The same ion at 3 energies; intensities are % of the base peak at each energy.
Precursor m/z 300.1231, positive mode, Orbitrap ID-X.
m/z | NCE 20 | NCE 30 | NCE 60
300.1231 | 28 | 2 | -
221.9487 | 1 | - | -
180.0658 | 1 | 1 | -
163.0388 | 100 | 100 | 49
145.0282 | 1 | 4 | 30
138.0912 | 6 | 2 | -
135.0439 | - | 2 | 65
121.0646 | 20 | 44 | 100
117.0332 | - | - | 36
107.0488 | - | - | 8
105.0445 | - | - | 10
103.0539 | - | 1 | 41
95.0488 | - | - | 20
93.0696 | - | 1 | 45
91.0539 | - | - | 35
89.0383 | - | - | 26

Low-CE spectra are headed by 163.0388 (C9H7O3+); high-CE spectra are headed by 121.0646 (C8H9O+).
{"adduct": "[M+H]+", "formula": "C17H17NO4", "name": "n-trans-caffeoyltyramine", "smiles": "O=C(C=Cc1ccc(O)c(O)c1)NCCc1ccc(O)cc1", "reported_from": "Lycium chinense, Limoniastrum guyonianum, Ceratostigma willmottianum, Annona montana and 2 more"}
